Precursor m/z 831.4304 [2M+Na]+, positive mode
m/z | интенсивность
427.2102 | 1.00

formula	C24H28N4O2
instrument	Bruker timsTOF Pro 2
collision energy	40 eV
ccs	289.8
